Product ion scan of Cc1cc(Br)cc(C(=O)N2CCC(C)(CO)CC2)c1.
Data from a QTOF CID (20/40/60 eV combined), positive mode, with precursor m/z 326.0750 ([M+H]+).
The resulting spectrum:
major (over 30%): m/z 168.9651 [C7H6Br+], 196.9603 [C8H6BrO+], 326.0754 [C15H21BrNO2+]
moderate (5 to 30%): m/z 89.0390 [C7H5+], 90.0469 [C7H6+]
minor (up to 5%): m/z 112.1125 [C7H14N+]
CCS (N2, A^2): 171.3
